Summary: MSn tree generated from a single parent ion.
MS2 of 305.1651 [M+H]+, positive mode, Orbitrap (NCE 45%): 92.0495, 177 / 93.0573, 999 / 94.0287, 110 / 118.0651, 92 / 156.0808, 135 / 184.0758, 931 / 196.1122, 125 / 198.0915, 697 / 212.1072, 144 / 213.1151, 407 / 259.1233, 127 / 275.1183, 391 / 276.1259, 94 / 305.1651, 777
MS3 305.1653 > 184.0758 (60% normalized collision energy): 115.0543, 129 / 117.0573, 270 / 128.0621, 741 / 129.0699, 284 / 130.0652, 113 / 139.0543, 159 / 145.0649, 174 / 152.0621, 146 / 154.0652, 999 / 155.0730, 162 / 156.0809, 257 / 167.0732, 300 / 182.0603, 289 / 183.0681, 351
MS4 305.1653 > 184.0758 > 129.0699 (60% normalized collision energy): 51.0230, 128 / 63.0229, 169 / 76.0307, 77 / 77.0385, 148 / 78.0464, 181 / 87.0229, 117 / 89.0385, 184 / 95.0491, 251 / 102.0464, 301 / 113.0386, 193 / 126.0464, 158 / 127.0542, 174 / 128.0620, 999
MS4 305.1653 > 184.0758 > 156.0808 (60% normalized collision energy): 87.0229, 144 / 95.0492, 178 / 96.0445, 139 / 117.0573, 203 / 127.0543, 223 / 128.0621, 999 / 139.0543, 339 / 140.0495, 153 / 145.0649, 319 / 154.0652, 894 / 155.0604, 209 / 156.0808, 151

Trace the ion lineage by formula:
C20H21N2O+ -(C8H11N)-> C12H10NO+ -(C2HNO)-> C10H9+
C20H21N2O+ -(C8H11N)-> C12H10NO+ -(CO)-> C11H10N+
Question: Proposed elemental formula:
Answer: C20H20N2O
Question: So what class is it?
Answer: Pyridines and derivatives
Question: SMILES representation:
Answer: CCC1CC(=Cc2cccnc2)C(=O)C(=Cc2cccnc2)C1
